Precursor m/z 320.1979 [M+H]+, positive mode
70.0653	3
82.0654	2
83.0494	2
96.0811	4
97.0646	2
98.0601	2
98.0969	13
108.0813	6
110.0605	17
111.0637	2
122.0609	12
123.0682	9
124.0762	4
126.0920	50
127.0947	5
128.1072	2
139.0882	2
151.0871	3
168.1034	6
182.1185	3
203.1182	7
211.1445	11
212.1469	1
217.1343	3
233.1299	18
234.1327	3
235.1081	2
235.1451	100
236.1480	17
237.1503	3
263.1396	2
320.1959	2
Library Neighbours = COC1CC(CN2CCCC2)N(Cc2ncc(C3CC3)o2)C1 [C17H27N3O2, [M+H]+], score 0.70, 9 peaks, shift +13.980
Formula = C17H25N3O3
Groups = amide, alcohol, methoxy, tertiary amine, pyridine, piperidine
Smiles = COc1ccnc(CN2CCC(C(O)C(=O)NC3CC3)CC2)c1
Instrument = Bruker timsTOF Pro 2
Collision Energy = 40 eV
Ccs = 179.5
